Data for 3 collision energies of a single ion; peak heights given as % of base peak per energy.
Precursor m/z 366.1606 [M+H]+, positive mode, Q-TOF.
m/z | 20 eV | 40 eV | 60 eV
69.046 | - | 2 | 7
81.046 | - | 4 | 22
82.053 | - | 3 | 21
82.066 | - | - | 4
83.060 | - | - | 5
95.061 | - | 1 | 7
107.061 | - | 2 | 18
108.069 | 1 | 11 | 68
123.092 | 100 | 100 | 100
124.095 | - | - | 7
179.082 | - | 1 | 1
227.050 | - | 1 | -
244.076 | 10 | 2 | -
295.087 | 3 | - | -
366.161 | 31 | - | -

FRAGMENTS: 244.076 C9H14N3O3S+; 123.092 C7H11N2+; 108.069 C6H8N2+; 107.061 C6H7N2+; 82.053 C4H6N2+; 81.046 C4H5N2+
FORMULA: C16H23N5O3S
SMILES: C1CCCN1C(=O)c1cc(S(=O)(=O)NC(c2ncc[nH]2)C(C)C)c[nH]1
NAME: N-[1-(1H-imidazol-2-yl)-2-methylpropyl]-5-(pyrrolidine-1-carbonyl)-1H-pyrrole-3-sulfonamide
